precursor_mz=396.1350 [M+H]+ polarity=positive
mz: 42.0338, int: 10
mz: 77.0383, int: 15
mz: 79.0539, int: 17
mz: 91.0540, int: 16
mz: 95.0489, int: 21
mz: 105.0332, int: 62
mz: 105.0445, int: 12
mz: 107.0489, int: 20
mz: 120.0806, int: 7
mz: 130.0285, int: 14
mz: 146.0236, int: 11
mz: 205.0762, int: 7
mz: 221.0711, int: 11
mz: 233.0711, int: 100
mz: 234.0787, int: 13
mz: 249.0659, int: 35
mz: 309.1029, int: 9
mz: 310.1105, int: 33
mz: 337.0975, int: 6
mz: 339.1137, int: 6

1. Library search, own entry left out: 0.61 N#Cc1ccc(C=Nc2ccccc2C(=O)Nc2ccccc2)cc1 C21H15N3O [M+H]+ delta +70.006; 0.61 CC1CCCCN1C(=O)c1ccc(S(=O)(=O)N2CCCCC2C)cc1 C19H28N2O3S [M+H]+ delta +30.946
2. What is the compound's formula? C24H17N3O3
3. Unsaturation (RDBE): 18
4. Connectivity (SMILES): CN1C(=O)c2ccccc2-n2c(nc3ccccc3c2=O)C12OC2c1ccccc1
5. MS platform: Orbitrap ID-X
6. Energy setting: NCE 60
